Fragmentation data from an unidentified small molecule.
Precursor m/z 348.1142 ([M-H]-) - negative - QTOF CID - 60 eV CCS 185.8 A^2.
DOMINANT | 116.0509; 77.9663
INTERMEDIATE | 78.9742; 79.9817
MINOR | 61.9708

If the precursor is [M-H]-, then M = 348.1142 + 1.0073 = 349.1215 Da.
Elemental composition C15H19N5O3S (+1.8 ppm, RDBE 9), picked from 80 formulas within 10 ppm.
Fragments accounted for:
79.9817 H2NO2S-, loss of C15H16N4O
78.9742 HNO2S-, loss of C15H17N4O
77.9663 NO2S-, loss of C15H18N4O
Give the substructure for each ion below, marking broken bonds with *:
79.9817 *S(N)(=O)=O
78.9742 *S(N)(=O)=O
77.9663 *S(N)(=O)=O
Pretty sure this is Cc1cc(C(=O)N2CCN(S(N)(=O)=O)CC2)nn1-c1ccccc1 - formula checks out as C15H19N5O3S.
